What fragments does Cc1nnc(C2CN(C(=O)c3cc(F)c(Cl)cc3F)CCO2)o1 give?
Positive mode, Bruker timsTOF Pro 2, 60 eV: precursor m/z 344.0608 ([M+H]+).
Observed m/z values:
mz,intensity
174.9763,100
146.9813,87
96.9842,13
112.0121,9
173.9920,3
Ion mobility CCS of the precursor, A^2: 170.5
